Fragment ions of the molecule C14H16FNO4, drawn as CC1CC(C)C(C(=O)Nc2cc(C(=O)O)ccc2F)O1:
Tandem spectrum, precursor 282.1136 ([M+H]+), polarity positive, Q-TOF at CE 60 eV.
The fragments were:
|M/Z|Relative intensity|annotation|
|:---|:---|:---|
|106.029|100|C6H4NO+|
|83.030|82||
|99.025|79||
|108.024|60|C6H3FN+|
|79.055|54||
|126.036|43|C6H5FNO+|
|154.030|41|C7H5FNO2+|
|81.071|37|C6H9+|
|78.034|36|C5H4N+|
|77.039|32|C6H5+|
|90.036|28||
|107.013|20||
